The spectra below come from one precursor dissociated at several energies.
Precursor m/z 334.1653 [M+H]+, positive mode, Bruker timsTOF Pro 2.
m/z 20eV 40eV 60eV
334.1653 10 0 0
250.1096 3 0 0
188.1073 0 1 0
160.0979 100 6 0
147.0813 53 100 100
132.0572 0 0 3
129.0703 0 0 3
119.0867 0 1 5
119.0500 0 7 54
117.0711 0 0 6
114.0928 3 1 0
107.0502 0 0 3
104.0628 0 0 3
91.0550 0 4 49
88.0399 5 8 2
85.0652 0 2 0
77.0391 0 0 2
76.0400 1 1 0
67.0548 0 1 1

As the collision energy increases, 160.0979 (C7H14NO3+) gives way to 147.0813 (C10H11O+) as the dominant ion.
What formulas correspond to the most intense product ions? 160.0979 C7H14NO3+; 147.0813 C10H11O+; 119.0500 C8H7O+; 91.0550 C7H7+
Which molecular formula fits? C18H23NO5
Connectivity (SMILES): O=C(O)CN(C(=O)Cc1ccc2c(c1)CCCO2)C1CCOCC1
Identify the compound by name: 2-[2-(3,4-dihydro-2H-1-benzopyran-6-yl)-N-(oxan-4-yl)acetamido]acetic acid
